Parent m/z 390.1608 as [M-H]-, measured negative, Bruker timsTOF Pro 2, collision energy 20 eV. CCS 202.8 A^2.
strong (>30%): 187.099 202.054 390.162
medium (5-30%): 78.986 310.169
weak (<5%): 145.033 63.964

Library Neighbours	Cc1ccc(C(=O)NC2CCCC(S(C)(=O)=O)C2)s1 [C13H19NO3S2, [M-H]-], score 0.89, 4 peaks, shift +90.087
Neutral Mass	391.1678
Candidate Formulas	C18H25N5O3S (+0.7 ppm), C15H26FN5O4S (-2.2 ppm), C15H32ClF2N3S2 (-3.4 ppm), C13H25F4N5O2S (+4.0 ppm), C12H25ClF3N7O2 (-7.6 ppm); 100 CHNOPSFCl formulas within 10 ppm
Formula	C18H25N5O3S
Precursor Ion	C18H24N5O3S-
Smiles	Cc1cc(C)n(-c2ccc(NC(=O)N3CCCCC3CS(C)(=O)=O)cn2)n1
Name	N-[6-(3,5-dimethyl-1H-pyrazol-1-yl)pyridin-3-yl]-2-(methanesulfonylmethyl)piperidine-1-carboxamide
